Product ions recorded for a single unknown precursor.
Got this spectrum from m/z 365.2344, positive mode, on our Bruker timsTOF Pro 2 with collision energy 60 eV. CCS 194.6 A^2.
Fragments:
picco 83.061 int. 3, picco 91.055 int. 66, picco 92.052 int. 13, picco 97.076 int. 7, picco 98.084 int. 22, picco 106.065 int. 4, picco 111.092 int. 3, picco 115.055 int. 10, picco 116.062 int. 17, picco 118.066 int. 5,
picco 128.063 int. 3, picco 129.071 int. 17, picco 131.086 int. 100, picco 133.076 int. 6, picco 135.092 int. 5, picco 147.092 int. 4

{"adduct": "[M+H]+", "formula": "C22H28N4O", "smiles": "O=C(CN1CCN(Cc2ccccn2)CC1)NC1CCCc2ccccc21"}
